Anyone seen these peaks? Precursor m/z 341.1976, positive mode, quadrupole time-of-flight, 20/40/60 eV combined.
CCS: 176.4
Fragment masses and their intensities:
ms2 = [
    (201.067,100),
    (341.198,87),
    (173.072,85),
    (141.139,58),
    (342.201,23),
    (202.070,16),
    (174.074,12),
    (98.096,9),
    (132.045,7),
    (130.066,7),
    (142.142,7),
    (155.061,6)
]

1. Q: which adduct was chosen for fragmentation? [M+H]+
2. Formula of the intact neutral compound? C19H24N4O2
3. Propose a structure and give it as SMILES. O=C(CCc1nc2ccccc2c(=O)[nH]1)N1CCCN2CCCC2C1
